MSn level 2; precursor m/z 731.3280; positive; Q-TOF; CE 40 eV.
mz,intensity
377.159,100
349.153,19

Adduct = [2M+Na]+
Formula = C19H22N4O3
Fragments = 377.159 C19H22N4NaO3+
Rdbe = 11
Smiles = Cc1ccc(C(=O)NC2CC(C(=O)O)CC2n2cc(C3CC3)nn2)cc1
